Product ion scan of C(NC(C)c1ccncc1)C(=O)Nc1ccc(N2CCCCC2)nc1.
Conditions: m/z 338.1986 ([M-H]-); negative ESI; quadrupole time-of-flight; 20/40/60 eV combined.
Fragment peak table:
107.0490	11
133.0649	28
176.1197	100	C10H14N3-
338.2003	80	C19H24N5O-
Collision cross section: 197.4
